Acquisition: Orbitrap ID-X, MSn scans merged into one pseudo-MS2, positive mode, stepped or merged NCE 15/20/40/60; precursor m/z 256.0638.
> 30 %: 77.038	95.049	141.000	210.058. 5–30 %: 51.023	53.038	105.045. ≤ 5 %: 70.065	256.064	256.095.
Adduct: [M+H]+
Candidate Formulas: C11H13NO4S (0.0 ppm), C6H14ClN5O2S (+3.3 ppm), C8H11F2NO6 (+4.2 ppm); 10 CHNOPSFCl formulas within 5 ppm
Formula: C11H13NO4S
Precursor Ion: C11H14NO4S+
Groups: carboxylic acid, sulfonamide, benzene ring, pyrrolidine
Smiles: N1(S(=O)(=O)c2ccccc2)CCCC1C(=O)O
